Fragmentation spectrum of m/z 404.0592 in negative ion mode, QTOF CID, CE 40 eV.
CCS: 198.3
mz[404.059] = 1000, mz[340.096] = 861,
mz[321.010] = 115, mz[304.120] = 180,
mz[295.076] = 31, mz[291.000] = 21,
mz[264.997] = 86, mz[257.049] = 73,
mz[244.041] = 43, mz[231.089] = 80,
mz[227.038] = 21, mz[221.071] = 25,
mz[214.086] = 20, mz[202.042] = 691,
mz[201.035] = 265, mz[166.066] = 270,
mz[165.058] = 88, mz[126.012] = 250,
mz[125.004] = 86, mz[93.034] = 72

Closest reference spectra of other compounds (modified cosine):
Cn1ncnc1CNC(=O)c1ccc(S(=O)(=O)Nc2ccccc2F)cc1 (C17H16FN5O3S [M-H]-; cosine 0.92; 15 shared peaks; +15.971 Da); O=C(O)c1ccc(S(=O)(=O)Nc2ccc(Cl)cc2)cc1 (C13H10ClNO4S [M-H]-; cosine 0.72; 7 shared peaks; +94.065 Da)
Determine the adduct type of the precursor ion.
[M-H]-
Neutral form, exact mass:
405.0662
Which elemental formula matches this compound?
C17H16ClN5O3S
Functional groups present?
amide, aniline nitrogen, sulfonamide, benzene ring, aryl chloride
Structure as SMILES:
Cn1ncnc1CNC(=O)c1ccc(S(=O)(=O)Nc2ccccc2Cl)cc1
